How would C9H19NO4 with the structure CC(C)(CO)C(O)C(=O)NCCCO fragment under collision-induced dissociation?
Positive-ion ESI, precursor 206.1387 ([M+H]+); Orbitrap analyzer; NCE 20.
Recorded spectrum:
|| m/z || RA || annotation ||
|| 58.0650 || 10 || C3H8N+ ||
|| 74.0235 || 8 || C2H4NO2+ ||
|| 76.0755 || 100 || C3H10NO+ ||
|| 102.0547 || 24 || C4H8NO2+ ||
|| 103.0752 || 5 || C5H11O2+ ||
|| 170.1174 || 17 || C9H16NO2+ ||
|| 188.1279 || 33 || C9H18NO3+ ||
|| 206.1384 || 55 || C9H20NO4+ ||
